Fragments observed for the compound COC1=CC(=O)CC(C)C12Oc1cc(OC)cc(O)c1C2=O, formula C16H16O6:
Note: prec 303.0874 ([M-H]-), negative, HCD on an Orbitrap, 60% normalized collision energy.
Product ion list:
++, 5-30%: 65.0032 122.0010 134.0010 149.0244 257.0446
+++, 30-100%: 106.0061 190.0269 205.0501
